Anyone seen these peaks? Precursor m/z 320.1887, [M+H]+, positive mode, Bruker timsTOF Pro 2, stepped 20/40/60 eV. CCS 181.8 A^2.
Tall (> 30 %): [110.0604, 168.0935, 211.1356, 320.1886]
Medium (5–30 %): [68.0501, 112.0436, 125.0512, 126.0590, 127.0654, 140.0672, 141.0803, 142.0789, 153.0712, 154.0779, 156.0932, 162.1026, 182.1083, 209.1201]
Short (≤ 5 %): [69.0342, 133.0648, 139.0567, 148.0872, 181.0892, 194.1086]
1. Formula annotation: C16H22FN5O
2. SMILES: CCc1ncnc(N2CCN(Cc3c(C)noc3C)CC2)c1F
3. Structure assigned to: 4-{4-[(3,5-dimethyl-1,2-oxazol-4-yl)methyl]piperazin-1-yl}-6-ethyl-5-fluoropyrimidine
